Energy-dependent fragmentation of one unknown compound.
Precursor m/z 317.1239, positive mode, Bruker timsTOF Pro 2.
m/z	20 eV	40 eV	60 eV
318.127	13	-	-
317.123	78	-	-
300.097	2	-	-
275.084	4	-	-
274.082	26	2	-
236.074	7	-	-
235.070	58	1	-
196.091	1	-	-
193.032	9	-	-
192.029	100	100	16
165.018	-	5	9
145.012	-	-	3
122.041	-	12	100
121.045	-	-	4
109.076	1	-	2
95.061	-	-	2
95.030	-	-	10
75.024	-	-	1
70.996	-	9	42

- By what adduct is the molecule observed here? [M+H]+
- Fragmentation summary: 235.070 C12H12FN2S+, 192.029 C10H7FNS+, 95.030 C6H4F+
- Proposed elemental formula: C16H17FN4S
- Structure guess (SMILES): Cc1cnn(CCNCc2csc(-c3ccc(F)cc3)n2)c1
